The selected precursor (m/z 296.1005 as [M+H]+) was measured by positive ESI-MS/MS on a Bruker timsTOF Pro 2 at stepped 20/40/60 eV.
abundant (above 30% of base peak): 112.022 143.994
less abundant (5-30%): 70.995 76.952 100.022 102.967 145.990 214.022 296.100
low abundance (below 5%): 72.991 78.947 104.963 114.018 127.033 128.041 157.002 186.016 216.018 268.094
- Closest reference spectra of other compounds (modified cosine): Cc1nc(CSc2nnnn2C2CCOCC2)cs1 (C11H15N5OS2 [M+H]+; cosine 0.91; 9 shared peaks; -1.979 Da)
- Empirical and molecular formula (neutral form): C12H17N5S2
- Anyone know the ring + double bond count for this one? 7
- SMILES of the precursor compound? Cc1nc(CSc2nnnn2C2CCCCC2)cs1
- Compound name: 1-cyclohexyl-5-{[(2-methyl-1,3-thiazol-4-yl)methyl]sulfanyl}-1H-1,2,3,4-tetrazole
